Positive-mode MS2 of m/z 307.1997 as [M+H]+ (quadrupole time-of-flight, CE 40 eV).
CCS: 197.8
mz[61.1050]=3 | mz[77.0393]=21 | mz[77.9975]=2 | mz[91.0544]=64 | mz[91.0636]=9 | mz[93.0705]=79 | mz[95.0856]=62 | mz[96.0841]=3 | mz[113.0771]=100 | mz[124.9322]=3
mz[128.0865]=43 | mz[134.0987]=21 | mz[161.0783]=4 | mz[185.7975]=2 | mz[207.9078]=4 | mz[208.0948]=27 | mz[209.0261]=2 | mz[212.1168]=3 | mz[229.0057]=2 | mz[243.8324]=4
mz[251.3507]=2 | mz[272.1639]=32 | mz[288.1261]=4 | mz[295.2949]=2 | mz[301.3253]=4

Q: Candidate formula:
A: C15H25F3N2O
Q: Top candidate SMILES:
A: FC(F)(F)C(CC)(CC)CNC(=O)C1CC2CC(N)C2C1
